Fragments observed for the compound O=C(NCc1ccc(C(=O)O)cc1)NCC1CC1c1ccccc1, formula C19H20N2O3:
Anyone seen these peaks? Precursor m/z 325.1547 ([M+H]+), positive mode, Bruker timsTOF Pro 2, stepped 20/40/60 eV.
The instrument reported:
intense [over 30%]: 91.0547 [C7H7+], 131.0859 [C10H11+], 148.1125 [C10H14N+]
moderate [5 to 30%]: 107.0497 [C7H7O+], 115.0549 [C9H7+], 116.0623 [C9H8+], 129.0703 [C10H9+], 135.0443 [C8H7O2+], 325.1546 [C19H21N2O3+]
faint [up to 5%]: 77.0393 [C6H5+], 103.0549 [C8H7+], 105.0704 [C8H9+]
